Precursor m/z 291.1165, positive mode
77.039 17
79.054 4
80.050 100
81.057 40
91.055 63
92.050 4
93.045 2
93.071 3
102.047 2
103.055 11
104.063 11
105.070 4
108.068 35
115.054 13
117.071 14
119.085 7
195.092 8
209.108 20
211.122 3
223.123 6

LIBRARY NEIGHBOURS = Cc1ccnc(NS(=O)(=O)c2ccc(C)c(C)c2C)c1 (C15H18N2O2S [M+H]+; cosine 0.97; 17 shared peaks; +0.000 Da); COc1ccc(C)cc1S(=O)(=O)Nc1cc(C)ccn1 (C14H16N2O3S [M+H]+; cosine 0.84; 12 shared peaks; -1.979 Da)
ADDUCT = [M+H]+
FORMULA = C15H18N2O2S
SMILES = c1c(C)c(C)cc(S(=O)(=O)Nc2cc(C)ccn2)c1C
INSTRUMENT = Bruker timsTOF Pro 2
COLLISION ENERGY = 60 eV
CCS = 167.8
